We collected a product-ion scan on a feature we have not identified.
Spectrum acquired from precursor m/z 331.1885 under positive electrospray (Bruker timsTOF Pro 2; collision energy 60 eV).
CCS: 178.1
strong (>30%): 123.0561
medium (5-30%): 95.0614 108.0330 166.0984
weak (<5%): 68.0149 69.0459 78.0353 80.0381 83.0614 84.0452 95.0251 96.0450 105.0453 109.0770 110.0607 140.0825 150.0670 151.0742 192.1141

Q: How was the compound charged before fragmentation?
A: [M+H]+
Q: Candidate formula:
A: C16H22N6O2
Q: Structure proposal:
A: CCc1[nH]ncc1C(=O)N1CCN(c2nc(C)cc(OC)n2)CC1
